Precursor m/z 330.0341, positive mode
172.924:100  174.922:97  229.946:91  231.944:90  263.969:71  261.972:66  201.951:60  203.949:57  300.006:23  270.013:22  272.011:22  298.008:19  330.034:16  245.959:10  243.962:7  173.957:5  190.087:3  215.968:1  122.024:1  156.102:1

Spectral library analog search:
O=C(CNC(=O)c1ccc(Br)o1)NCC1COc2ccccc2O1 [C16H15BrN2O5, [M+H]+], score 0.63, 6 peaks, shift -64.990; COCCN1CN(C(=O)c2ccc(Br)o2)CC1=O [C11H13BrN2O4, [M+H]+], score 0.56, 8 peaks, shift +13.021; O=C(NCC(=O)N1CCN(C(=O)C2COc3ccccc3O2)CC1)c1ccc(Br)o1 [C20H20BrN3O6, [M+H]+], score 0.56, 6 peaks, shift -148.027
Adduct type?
[M+H]+
What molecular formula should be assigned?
C13H16BrNO4
Deduce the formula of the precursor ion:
C13H17BrNO4+
Major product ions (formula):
261.972 C8H9BrNO4+, 229.946 C7H5BrNO3+, 172.924 C5H2BrO2+
What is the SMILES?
COC(=O)CN(C(=O)c1coc(Br)c1)C1CCCC1
Instrument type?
Bruker timsTOF Pro 2
Collision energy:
20 eV
Collision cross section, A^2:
163.3
